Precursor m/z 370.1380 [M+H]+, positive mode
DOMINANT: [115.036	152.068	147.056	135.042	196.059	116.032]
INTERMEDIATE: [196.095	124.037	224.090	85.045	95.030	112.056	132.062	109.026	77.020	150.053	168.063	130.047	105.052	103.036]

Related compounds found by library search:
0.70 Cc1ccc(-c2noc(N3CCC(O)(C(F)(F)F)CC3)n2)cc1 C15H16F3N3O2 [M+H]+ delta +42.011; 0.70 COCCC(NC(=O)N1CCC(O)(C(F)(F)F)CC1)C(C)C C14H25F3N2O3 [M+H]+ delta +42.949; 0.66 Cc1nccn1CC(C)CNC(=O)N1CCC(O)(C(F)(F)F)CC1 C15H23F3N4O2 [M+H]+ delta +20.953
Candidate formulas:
C17H18F3N3O3 (+1.9 ppm), C22H24ClNS (-2.9 ppm), C22H21ClFNO (+3.1 ppm), C11H19F3N7O2P (+4.7 ppm); 94 CHNOPSFCl formulas within 10 ppm
Anyone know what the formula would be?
C17H18F3N3O3
Can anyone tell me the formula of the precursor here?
C17H19F3N3O3+
Major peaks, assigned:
152.068 C6H9F3N+; 147.056 C8H7N2O+; 115.036 C6H5F2+
SMILES:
c1ccc2ncn(CCC(=O)N3CCCC(O)(C(F)(F)F)C3)c(=O)c2c1
Name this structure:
3-{3-[3-hydroxy-3-(trifluoromethyl)piperidin-1-yl]-3-oxopropyl}-3,4-dihydroquinazolin-4-one
MS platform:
Bruker timsTOF Pro 2
CE:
60 eV
CCS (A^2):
180.0
